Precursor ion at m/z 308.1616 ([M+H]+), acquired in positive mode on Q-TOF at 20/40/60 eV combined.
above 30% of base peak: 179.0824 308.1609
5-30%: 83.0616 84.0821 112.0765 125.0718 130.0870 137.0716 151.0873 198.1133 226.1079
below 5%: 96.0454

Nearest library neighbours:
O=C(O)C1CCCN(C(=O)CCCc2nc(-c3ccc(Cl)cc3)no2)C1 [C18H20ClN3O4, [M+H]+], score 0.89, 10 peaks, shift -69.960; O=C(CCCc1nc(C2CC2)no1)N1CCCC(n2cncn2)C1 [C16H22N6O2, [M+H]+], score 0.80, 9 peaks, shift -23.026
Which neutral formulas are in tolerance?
C14H26ClNO4 (-2.3 ppm), C13H26FN3S2 (-2.9 ppm), C15H21N3O4 (+3.6 ppm), C15H22ClN5 (-6.7 ppm), C12H25N3O4S (-7.3 ppm); 24 CHNOPSFCl formulas within 10 ppm
So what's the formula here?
C15H21N3O4
Proposed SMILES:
CC1(C(=O)O)CCN(C(=O)CCCc2nc(C3CC3)no2)C1
Proposed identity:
1-[4-(3-cyclopropyl-1,2,4-oxadiazol-5-yl)butanoyl]-3-methylpyrrolidine-3-carboxylic acid
